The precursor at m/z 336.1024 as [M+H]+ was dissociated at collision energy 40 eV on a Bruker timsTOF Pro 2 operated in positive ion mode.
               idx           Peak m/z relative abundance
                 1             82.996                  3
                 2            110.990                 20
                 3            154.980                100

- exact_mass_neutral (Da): 335.0940
- What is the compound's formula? C15H17N3O4S
- Fragment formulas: 154.980 C6H3O3S+; 110.990 C5H3OS+
- In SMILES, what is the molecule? CC(C)C(NC(=O)c1ccc(C(=O)O)s1)c1nc(C2CC2)no1
